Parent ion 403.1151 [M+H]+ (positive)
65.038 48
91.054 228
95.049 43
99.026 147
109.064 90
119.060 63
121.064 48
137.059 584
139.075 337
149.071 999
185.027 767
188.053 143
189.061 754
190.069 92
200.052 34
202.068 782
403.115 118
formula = C20H22N2O3S2
precursor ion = C20H23N2O3S2+
groups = methoxy; sulfonamide; benzene ring; thiazole
smiles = c1(CCNS(=O)(=O)c2ccc(OC)c(C)c2)sc(-c2ccccc2)nc1C
instrument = Orbitrap ID-X
collision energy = 45% (normalized)
